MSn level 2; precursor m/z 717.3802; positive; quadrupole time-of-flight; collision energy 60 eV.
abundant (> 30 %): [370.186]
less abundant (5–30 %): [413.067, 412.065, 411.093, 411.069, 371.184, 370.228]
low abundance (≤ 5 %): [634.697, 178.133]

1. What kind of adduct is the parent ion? [2M+Na]+
2. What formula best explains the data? C17H25N5O3
3. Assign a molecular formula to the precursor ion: C34H50N10NaO6+
4. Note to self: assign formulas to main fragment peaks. 178.133 C10H16N3+
5. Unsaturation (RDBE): 8
6. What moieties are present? amide, methoxy, pyrrolidine, pyrazole
7. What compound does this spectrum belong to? 5-[(2R,4R)-4-methoxy-1-[1-(pentan-3-yl)-1H-pyrazole-5-carbonyl]pyrrolidin-2-yl]-3-methyl-1,2,4-oxadiazole
8. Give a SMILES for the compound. CCC(CC)n1nccc1C(=O)N1CC(OC)CC1c1nc(C)no1
